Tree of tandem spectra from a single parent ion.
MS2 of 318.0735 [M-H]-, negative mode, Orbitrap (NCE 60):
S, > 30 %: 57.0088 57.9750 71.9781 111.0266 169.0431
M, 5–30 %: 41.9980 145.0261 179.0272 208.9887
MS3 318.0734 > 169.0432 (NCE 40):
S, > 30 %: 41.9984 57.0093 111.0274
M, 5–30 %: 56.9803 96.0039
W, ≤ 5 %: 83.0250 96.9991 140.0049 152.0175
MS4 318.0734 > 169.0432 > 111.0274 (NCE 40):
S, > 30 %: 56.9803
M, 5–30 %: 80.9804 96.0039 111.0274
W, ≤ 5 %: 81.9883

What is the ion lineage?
C15H16N3OS2- -(C8H7NS)-> C7H9N2OS- -(CH2N2O)-> C6H7S-
{"formula": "C15H17N3OS2", "smiles": "CCc1cc(C(=O)NNC(=S)NCc2ccccc2)cs1"}
